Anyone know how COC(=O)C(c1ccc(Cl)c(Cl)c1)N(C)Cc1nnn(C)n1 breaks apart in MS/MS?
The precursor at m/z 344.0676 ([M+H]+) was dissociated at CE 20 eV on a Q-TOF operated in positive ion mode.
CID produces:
126.078   6, 188.003   8, 188.987   61, 213.002   6, 216.982   100, 248.024   17, 284.047   76, 344.068   48.
Ion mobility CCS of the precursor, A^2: 176.5
